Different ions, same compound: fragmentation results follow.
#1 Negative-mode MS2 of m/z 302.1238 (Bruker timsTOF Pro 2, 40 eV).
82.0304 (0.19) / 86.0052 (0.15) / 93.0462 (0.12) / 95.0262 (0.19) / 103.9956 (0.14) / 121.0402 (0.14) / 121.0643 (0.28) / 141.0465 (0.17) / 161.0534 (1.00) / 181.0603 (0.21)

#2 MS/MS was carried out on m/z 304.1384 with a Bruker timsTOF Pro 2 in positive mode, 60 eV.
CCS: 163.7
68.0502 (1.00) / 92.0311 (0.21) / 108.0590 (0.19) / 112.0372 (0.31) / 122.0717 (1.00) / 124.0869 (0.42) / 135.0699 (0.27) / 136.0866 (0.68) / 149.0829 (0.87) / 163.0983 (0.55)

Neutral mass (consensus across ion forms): 303.1311 from 302.1238 as [M-H]-; 303.1311 from 304.1384 as [M+H]+
- MolecularFormula: C12H16F3N5O
- Fragment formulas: from the [M-H]- precursor, 181.0603 C6H8F3N2O-; 161.0534 C6H7F2N2O-; 141.0465 C6H6FN2O-; 86.0052 C3HFNO-; 82.0304 C4H4NO-
- Identify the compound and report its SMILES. C(NC(=O)CN1CCn2c(nnc2C2CC2)C1)C(F)(F)F
